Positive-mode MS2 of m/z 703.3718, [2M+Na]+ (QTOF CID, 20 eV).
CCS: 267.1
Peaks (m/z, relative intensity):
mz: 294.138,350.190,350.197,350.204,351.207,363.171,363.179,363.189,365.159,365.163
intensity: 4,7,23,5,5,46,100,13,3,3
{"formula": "C19H24N4O2", "fragments": "363.179 C19H24N4NaO2+"}
